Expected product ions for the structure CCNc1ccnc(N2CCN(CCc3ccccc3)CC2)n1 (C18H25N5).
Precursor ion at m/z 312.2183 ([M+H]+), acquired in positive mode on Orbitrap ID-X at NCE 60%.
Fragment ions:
• 70.065 = 13
• 81.070 = 5
• 95.060 = 5
• 105.070 = 25
• 137.082 = 19
• 160.112 = 8
• 165.114 = 100
• 191.129 = 10
